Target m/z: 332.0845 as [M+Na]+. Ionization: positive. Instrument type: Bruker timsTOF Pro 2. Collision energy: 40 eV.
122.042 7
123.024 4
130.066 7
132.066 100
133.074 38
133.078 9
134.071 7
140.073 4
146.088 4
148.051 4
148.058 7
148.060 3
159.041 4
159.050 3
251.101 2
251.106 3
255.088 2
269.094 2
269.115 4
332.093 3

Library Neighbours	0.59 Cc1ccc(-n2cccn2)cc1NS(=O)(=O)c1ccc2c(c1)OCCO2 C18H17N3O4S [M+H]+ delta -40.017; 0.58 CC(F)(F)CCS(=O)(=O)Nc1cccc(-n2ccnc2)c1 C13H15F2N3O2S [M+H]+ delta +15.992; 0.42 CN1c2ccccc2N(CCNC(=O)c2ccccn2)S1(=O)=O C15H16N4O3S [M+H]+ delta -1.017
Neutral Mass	309.0947
Candidate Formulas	C22H12FN (-0.3 ppm), C14H16FN3O2S (+1.8 ppm), C11H17F2N3O3S (-1.9 ppm), C15H17FNO3P (+7.3 ppm), C9H14F3N7S (-9.9 ppm); 46 CHNOPSFCl formulas within 10 ppm
Formula	C14H16FN3O2S
Groups	aniline nitrogen; sulfonamide; benzene ring; imidazole; aryl fluoride
Smiles	c1(F)cccc2c1N(S(=O)(=O)c1cn(C(C)C)cn1)CC2
Name	7-fluoro-1-{[1-(propan-2-yl)-1H-imidazol-4-yl]sulfonyl}-2,3-dihydro-1H-indole
